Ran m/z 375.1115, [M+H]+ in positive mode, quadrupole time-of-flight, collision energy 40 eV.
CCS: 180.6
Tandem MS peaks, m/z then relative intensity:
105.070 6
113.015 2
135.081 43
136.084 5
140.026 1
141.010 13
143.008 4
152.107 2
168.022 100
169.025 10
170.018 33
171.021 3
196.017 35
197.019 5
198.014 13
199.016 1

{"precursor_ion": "C19H20ClN2O4+", "formula": "C19H19ClN2O4", "smiles": "COc1ccccc1CCNC(=O)CN1C(=O)COc2ccc(Cl)cc21"}
